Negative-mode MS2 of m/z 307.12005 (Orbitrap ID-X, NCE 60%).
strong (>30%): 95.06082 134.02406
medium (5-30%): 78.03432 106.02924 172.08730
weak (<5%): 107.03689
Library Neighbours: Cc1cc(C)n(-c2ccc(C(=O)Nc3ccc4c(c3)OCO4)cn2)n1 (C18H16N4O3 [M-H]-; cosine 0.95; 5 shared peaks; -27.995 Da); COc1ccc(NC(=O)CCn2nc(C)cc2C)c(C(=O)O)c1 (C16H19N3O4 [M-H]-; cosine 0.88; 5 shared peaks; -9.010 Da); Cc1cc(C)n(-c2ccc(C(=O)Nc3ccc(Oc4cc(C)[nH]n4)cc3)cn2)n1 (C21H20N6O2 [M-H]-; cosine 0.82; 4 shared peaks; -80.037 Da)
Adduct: [M-H]-
Formula: C17H16N4O2
Precursor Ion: C17H15N4O2-
Fragments: 172.08730 C10H10N3-; 134.02406 C7H4NO2-; 106.02924 C6H4NO-; 95.06082 C5H7N2-; 78.03432 C5H4N-
Smiles: Cc1cc(C)n(-c2ccc(C(=O)Nc3ccc(O)cc3)cn2)n1
Name: 6-(3,5-DIMETHYL-1H-PYRAZOL-1-YL)-N-(4-HYDROXYPHENYL)PYRIDINE-3-CARBOXAMIDE
